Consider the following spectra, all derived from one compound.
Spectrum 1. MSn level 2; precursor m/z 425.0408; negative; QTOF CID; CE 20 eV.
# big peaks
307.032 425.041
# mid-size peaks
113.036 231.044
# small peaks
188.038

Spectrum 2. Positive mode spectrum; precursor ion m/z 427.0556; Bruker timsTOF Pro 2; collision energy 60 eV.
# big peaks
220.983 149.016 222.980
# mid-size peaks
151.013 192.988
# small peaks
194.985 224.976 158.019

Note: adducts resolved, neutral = 426.0481 from 425.0408 as [M-H]-, 426.0483 from 427.0556 as [M+H]+.
Q: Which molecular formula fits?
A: C18H19ClN2O4S2
Q: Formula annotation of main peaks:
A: from the [M-H]- precursor, 307.032 C14H12ClN2O2S-; 231.044 C8H11N2O4S-; 188.038 C7H10NO3S-; 113.036 C4H5N2O2-
Q: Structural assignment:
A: O=C(CCNC(=O)c1ccc(-c2ccc(Cl)cc2)s1)NC1CCS(=O)(=O)C1
